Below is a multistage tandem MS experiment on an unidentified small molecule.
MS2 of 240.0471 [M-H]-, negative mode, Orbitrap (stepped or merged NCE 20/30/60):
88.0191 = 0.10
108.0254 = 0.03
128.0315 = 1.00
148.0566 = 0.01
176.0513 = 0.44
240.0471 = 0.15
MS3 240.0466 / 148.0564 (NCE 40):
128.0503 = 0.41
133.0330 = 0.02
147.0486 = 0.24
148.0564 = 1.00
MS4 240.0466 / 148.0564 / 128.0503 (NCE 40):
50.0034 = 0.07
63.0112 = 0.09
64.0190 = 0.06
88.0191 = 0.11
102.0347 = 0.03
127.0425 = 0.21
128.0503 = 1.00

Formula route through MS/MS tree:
C11H8F2NO3-, minus C2HFO3 gives C9H7FN-, minus FH gives C9H6N-
Formula: C11H9F2NO3
Smiles: O=C(O)C1(C(=O)Nc2c(F)cccc2F)CC1
